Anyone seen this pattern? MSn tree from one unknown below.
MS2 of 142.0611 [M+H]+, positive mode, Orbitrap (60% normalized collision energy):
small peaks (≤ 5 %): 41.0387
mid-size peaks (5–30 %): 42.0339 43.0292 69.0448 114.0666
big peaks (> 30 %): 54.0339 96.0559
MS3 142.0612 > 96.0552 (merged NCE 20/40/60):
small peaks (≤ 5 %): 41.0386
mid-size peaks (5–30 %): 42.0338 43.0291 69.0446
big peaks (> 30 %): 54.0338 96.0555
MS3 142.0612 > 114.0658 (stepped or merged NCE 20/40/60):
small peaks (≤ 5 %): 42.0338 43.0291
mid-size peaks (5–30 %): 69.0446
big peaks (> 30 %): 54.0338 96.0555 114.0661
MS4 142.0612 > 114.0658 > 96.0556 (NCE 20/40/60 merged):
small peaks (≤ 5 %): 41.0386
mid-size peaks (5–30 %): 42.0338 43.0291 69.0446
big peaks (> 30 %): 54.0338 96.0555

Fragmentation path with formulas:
C5H8N3O2+ -(CH2O2)-> C4H6N3+
C5H8N3O2+ -(CO)-> C4H8N3O+ -(H2O)-> C4H6N3+
{"formula": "C5H7N3O2", "smiles": "Cn1ncnc1CC(=O)O", "name": "2-(1-methyl-1H-1,2,4-triazol-5-yl)acetic acid"}
